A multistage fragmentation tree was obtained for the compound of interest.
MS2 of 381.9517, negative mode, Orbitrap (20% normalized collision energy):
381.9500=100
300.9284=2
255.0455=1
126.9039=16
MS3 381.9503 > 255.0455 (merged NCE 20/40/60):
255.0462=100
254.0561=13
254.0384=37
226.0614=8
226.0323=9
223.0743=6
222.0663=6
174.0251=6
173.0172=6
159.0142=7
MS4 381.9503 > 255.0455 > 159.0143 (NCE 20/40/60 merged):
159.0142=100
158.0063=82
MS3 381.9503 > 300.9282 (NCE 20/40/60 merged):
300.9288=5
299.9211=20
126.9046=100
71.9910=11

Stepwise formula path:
C13H9IN3OS- -(I)-> C13H9N3OS- -(C4H4N2O)-> C9H5NS-
Adduct	[M-H]-
Formula	C13H10IN3OS
Smiles	CC1=NN(c2nc(-c3ccc(I)cc3)cs2)C(=O)C1
Name	2-[4-(4-Iodo-phenyl)-thiazol-2-yl]-5-methyl-2,4-dihydro-pyrazol-3-one
